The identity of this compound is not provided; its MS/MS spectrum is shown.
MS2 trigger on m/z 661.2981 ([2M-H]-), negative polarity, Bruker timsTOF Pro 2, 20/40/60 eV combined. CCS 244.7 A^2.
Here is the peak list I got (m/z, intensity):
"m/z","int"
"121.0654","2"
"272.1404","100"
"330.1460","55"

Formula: C17H21N3O4
Smiles: Cn1cc(C(C)NC(=O)c2cc(C)c(OCC(=O)O)c(C)c2)cn1
